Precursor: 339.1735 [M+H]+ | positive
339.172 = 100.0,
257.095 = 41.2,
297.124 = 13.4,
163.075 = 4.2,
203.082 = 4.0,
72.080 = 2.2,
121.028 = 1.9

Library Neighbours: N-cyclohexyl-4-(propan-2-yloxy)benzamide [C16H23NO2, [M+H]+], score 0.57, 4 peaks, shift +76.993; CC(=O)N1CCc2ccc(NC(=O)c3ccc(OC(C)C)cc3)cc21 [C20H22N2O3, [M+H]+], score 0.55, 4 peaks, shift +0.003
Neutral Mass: 338.1664
Candidate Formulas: C17H26N2O3S (-0.6 ppm), C15H28FO5P (+1.1 ppm), C20H22F4 (+1.4 ppm), C12H21F3N6O2 (-4.7 ppm); 22 CHNOPSFCl formulas within 5 ppm
Formula: C17H26N2O3S
Fragments: 257.095 C11H17N2O3S+
Smiles: CCN(CC)S(=O)(=O)c1ccc(C(=O)NC2CCCCC2)cc1
Instrument: Orbitrap ID-X
Collision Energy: 20% (normalized)
